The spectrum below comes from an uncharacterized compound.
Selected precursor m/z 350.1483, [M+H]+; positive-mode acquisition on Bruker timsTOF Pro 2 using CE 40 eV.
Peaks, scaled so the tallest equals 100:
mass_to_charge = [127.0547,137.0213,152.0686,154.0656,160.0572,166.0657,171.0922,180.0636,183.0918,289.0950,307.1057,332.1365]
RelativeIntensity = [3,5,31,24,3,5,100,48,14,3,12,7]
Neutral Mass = 349.1402
Precursor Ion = C18H19F3N3O+
Fragments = 332.1365 C18H17F3N3+; 307.1057 C16H14F3N2O+; 183.0918 C12H11N2+; 180.0636 C7H9F3NO+; 171.0922 C11H11N2+; 154.0656 C11H8N+; 152.0686 C6H9F3N+; 137.0213 C5H4F3O+
Neutral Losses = H2O (water) to 332.1365
Formula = C18H18F3N3O
Rdbe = 10
Groups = amide; tertiary amine; benzene ring; pyridine; pyrrolidine; trifluoromethyl
Smiles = CN1CC(C(=O)Nc2ncccc2-c2ccccc2)C(C(F)(F)F)C1
